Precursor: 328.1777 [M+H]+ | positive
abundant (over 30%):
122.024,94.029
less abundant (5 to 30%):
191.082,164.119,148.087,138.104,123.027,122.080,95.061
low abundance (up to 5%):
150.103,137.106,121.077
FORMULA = C17H21N5O2
SMILES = CC(C)c1nccc(N2CCN(C(=O)c3ccc(=O)[nH]c3)CC2)n1
INSTRUMENT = Bruker timsTOF Pro 2
COLLISION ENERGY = 60 eV
CCS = 183.6
